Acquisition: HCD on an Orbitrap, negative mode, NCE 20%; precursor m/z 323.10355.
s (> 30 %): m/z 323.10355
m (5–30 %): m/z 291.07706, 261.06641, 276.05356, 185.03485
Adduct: [M-H]-
Neutral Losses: CH4O (methanol) to 291.07706
Formula: C18H16N2O4
Smiles: COC(=O)c1ncn(-c2ccc(OC)cc2)c1-c1ccccc1O
